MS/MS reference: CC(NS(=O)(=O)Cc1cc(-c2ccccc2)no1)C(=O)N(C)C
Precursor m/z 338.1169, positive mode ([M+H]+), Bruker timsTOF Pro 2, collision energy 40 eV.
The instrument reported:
m/z,intensité,attribution
77.039,33,C6H5+
82.065,4,C5H8N+
91.054,4,
98.061,4,C5H8NO+
103.054,23,
104.050,56,
105.034,28,
111.092,10,
117.102,21,C5H13N2O+
118.066,9,C8H8N+
123.092,100,
130.066,50,C9H8N+
144.045,6,C9H6NO+
144.082,48,
146.061,17,C9H8NO+
158.061,80,C10H8NO+
174.056,74,
201.102,9,
204.026,28,
222.022,13,C10H8NO3S+
CCS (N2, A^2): 175.3
